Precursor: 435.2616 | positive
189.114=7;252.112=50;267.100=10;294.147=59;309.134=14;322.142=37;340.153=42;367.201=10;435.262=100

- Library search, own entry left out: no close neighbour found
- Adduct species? [M+H]+
- What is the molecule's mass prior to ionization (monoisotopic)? 434.2543
- What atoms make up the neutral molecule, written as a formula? C23H30N8O
- Any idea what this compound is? Ribociclib
- SMILES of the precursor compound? CN(C)C(=O)c1cc2cnc(Nc3ccc(N4CCNCC4)cn3)nc2n1C1CCCC1
- Instrument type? Orbitrap ID-X
- Energy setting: merged NCE 20/45/60
